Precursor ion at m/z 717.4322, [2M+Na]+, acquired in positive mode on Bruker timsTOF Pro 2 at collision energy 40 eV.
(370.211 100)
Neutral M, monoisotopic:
347.2209
Provide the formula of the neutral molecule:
C19H29N3O3
Unsaturation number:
7
